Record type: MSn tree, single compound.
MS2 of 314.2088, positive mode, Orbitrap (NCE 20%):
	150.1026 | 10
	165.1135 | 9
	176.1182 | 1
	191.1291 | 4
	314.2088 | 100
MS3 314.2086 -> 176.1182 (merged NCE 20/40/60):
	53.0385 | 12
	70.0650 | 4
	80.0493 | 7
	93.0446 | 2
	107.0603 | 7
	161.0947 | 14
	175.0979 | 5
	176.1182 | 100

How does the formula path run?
C16H24N7+ -(C6H10N4)-> C10H14N3+
{"adduct": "[M+H]+", "formula": "C16H23N7", "smiles": "C1CN(c2cc(CC)ncn2)CCN1c1ccc(N(C)C)nn1"}
